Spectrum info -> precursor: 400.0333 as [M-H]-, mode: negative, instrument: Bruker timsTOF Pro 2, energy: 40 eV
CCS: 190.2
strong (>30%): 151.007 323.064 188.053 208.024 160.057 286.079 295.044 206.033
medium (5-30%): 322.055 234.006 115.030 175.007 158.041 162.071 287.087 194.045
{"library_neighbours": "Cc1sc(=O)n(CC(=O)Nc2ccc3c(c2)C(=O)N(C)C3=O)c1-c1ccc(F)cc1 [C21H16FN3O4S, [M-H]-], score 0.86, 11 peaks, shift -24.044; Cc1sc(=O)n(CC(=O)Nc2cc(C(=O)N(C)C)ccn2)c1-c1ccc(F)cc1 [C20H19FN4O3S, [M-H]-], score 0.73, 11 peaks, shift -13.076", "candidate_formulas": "C19H13ClFN3O2S (+1.2 ppm), C12H12F4N3O6P (+1.5 ppm), C10H14F6N3O3PS (+2.0 ppm), C23H10F2NO2P (-2.9 ppm), C18H8N7O3P (-5.1 ppm); 224 CHNOPSFCl formulas within 10 ppm", "formula": "C19H13ClFN3O2S", "fragments": "323.064 C18H12FN2OS-; 208.024 C10H7FNOS-; 194.045 C10H9FNS-; 175.007 C9H4ClN2-; 151.007 C7H4ClN2-; 115.030 C7H3N2-", "groups": "amide; nitrile; benzene ring; thiazole; aryl fluoride; aryl chloride", "smiles": "C(#N)c1ccc(NC(=O)Cn2c(-c3ccc(F)cc3)c(C)sc2=O)cc1Cl"}
